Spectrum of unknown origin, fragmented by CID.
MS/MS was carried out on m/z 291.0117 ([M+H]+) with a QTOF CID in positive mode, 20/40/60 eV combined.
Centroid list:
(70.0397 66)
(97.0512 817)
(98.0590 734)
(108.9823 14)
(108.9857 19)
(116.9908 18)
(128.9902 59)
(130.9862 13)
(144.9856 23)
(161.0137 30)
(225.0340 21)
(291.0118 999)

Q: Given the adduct [M+H]+, what is the neutral mass? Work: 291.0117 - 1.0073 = 290.0044 Da.
Elemental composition C9H8ClFN4O2S (+1.3 ppm, RDBE 7), picked from 61 formulas within 10 ppm.
Fragment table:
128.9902 C6H3ClF+, loss of C3H6N4O2S
97.0512 C3H5N4+, loss of C6H4ClFO2S
70.0397 C2H4N3+, loss of C7H5ClFNO2S
Substructures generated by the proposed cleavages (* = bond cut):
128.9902 *c1ccc(F)cc1Cl
97.0512 *Nc1ncnn1C
70.0397 *c1ncnn1*
Assigned: 2-chloro-4-fluoro-N-(1-methyl-1H-1,2,4-triazol-5-yl)benzene-1-sulfonamide / C9H8ClFN4O2S / Cn1ncnc1NS(=O)(=O)c1ccc(F)cc1Cl
